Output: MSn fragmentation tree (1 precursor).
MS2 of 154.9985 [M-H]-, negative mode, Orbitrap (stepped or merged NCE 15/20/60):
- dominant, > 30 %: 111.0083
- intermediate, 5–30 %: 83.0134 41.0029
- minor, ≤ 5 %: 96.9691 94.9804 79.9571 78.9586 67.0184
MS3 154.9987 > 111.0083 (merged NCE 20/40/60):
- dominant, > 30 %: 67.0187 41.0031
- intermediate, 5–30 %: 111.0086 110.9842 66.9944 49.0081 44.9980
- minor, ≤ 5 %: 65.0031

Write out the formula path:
C6H3O5- -(CO2)-> C5H3O3-
Question: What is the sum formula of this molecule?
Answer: C6H4O5
Question: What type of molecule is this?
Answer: Furans / Furoic acid and derivatives
Question: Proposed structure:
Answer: O=C(O)c1ccc(C(=O)O)o1
Question: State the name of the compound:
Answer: 2,5-Furandicarboxylic acid
